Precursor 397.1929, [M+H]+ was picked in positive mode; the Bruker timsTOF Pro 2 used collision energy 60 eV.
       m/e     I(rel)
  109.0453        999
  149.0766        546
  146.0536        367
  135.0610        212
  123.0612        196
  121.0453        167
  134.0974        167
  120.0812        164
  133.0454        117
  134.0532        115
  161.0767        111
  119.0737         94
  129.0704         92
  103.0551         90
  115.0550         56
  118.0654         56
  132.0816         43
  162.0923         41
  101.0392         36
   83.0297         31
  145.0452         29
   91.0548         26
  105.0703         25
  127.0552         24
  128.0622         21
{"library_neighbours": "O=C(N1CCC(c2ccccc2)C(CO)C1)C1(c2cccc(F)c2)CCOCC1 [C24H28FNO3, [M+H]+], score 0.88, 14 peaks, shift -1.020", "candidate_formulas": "C14H27F2N6O3P (+1.5 ppm), C23H25FN2O3 (+1.8 ppm), C19H29F4O2P (+3.8 ppm), C21H25ClN6 (+6.8 ppm); 90 CHNOPSFCl formulas within 10 ppm", "formula": "C23H25FN2O3", "precursor_ion": "C23H26FN2O3+", "diagnostic_ions": "109.0453 = fluorobenzyl", "smiles": "Cc1ccc(N2CCN(C(=O)C3(c4cccc(F)c4)CCOCC3)CC2=O)cc1"}
